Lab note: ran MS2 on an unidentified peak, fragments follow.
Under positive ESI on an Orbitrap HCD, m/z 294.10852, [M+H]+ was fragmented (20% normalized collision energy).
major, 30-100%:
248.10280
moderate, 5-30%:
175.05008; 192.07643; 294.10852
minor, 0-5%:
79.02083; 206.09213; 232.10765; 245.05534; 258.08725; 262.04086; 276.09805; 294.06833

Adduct [M+H]+ -> M = 294.10852 - 1.0073 = 293.1012 Da
Candidate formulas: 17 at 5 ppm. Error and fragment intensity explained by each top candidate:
C13H15N3O5 +0.2 ppm, 89%
C12H21FNO2PS -0.8 ppm, 82%
C11H17F2N3O2S +1.0 ppm, 82%
C10H19ClF3NO3 +2.3 ppm, 73%
C8H18F3N3O3S -2.9 ppm, 5%
Checked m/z 232.10765 again - fits C12H14N3O2+ under C13H15N3O5, nothing fits under C11H17F2N3O2S.
C13H15N3O5 (+0.2 ppm, RDBE 8) gives the best fit to the product ions.
Diagnostic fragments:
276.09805 C13H14N3O4+, loss of water (H2O)
258.08725 C13H12N3O3+, loss of two waters (H4O2)
248.10280 C12H14N3O3+, loss of formic acid (or H2O + CO) (CH2O2)
245.05534 C12H9N2O4+, loss of CH7NO
206.09213 C10H12N3O2+, loss of C3H4O3
192.07643 C9H10N3O2+, loss of C4H6O3
175.05008 C9H7N2O2+, loss of C4H9NO3
Observed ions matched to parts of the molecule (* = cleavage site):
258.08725 *C(=O)C(*)(C)CNC(=O)c1cc(C)nc2onc(C)c12
248.10280 *C(C)(O)CNC(=O)c1cc(C)nc2onc(C)c12
206.09213 *CNC(=O)c1cc(C)nc2onc(C)c12
192.07643 *NC(=O)c1cc(C)nc2onc(C)c12
So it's Cc1cc(C(=O)NCC(C)(O)C(=O)O)c2c(C)noc2n1, which fits C13H15N3O5.
